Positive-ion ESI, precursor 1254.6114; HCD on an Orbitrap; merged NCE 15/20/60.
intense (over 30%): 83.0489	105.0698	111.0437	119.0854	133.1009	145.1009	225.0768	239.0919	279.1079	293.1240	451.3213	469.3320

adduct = [M+NH4]+
formula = C58H92O28
groups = carboxylic acid; ester; alcohol; glycoside
smiles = CC1OC(OC2C(O)COC(OC3C(C)OC(OC4C(OC(=O)C56CCC(C)(C)CC5C5=CCC7C8(C)CC(O)C(OC9OC(C(=O)O)C(O)C(O)C9O)C(C)(CO)C8C(O)CC7(C)C5(C)CC6)OCC(O)C4O)C(O)C3O)C2O)C(O)C(O)C1O
name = Butyroside C
main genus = Mimusops
